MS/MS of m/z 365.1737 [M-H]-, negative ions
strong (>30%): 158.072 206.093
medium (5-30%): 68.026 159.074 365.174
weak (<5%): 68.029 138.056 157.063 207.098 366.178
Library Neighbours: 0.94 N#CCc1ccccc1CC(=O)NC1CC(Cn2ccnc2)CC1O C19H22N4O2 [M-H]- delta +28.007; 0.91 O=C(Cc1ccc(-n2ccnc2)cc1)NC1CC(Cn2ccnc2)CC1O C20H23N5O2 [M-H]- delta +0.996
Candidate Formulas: C19H22N6O2 (+1.5 ppm), C13H26F4N2O5 (+8.7 ppm), C19H27FN2O2S (+8.9 ppm), C20H27FO5 (-8.9 ppm), C24H22N4 (-9.5 ppm); 62 CHNOPSFCl formulas within 10 ppm
Formula: C19H22N6O2
Precursor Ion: C19H21N6O2-
Smiles: O=C(Cc1ccc(-n2cnnc2)cc1)NC1CC(Cn2cccn2)CC1O
Instrument: Bruker timsTOF Pro 2
Collision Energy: 20/40/60 eV combined
Ccs: 206.6
